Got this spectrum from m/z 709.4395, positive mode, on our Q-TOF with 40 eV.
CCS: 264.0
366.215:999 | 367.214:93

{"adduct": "[2M+Na]+", "neutral_mass": "343.2260", "formula": "C20H29N3O2", "fragments": "366.215 C20H29N3NaO2+"}
